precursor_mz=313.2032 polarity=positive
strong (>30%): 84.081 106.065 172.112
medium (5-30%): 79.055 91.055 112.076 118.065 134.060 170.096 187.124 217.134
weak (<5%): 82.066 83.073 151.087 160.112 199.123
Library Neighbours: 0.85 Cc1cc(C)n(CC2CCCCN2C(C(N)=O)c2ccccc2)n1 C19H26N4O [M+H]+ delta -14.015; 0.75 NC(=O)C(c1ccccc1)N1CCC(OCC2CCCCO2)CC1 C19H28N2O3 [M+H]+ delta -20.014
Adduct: [M+H]+
Neutral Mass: 312.1950
Formula: C18H24N4O
Precursor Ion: C18H25N4O+
Fragments: 172.112 C12H14N+; 106.065 C7H8N+; 84.081 C5H10N+
Smiles: C1(Cn2nc(C)cc2C)CCCN1C(C(N)=O)c1ccccc1
Instrument: Bruker timsTOF Pro 2
Collision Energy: 40 eV
Ccs: 170.8
